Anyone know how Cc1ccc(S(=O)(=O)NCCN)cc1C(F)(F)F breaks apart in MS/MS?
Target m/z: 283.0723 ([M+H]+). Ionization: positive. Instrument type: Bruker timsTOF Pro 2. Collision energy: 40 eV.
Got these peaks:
peak_mz  Relative intensity  annotation
109.0456  19
119.0295  3  C8H4F+
139.0366  4
159.0423  100  C8H6F3+
187.0486  13
207.0093  5  C8H6F3OS+
223.0042  5  C8H6F3O2S+
CCS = 167.2
